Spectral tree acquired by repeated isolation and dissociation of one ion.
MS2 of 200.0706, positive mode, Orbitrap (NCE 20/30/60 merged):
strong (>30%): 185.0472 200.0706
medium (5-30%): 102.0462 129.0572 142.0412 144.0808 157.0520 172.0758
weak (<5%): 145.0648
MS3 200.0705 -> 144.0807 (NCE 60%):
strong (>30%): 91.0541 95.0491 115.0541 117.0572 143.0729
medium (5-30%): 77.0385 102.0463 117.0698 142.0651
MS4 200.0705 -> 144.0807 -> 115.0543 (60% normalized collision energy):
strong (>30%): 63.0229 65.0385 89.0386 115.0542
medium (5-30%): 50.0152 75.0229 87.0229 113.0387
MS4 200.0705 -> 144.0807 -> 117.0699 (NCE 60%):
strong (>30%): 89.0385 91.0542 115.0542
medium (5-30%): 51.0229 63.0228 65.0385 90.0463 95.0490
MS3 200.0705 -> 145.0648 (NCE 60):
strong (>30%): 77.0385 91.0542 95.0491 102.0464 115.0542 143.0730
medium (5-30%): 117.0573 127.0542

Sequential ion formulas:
C12H10NO2+ -(C2O2)-> C10H10N+ -(CH3N)-> C9H7+
C12H10NO2+ -(C2O2)-> C10H10N+ -(CHN)-> C9H9+
C12H10NO2+ -(C2HNO)-> C10H9O+
1. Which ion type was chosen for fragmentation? [M+H-H2O]+
2. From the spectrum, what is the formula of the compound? C12H11NO3
3. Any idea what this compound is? 4-(2-methoxyphenyl)-1H-pyrrole-3-carboxylic acid
4. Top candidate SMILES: COc1ccccc1-c1c[nH]cc1C(=O)O
